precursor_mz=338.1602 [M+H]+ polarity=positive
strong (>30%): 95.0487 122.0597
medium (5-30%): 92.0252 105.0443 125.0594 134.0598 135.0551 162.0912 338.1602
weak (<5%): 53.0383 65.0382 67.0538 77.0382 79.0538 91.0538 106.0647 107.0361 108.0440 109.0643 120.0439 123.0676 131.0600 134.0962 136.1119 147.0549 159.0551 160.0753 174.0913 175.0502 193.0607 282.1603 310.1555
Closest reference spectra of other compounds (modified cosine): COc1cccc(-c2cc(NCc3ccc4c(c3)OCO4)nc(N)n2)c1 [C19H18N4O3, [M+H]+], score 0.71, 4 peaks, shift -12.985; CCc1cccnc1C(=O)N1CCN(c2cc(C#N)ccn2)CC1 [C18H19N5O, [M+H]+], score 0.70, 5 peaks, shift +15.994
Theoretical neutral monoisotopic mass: 337.1539
Neutral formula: C18H19N5O2
Any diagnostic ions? 77.0382 = phenyl
double_bond_equivalents: 12
What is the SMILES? CCN(C(=O)c1nnn(-c2ccc(OC)cc2)n1)c1ccccc1C
Instrument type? Orbitrap ID-X
Energy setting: stepped or merged NCE 15/20/60
